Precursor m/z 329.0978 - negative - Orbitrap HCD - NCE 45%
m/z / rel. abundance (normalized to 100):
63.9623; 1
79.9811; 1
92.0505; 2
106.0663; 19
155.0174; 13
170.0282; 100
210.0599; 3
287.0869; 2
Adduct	[M-H]-
Precursor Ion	C17H17N2O3S-
Fragments	170.0282 C7H8NO2S-; 155.0174 C7H7O2S-; 106.0663 C7H8N-
Formula	C17H18N2O3S
Rdbe	10
Smiles	Cc1ccc(S(=O)(=O)NC2CC(=O)N(c3ccccc3)C2)cc1
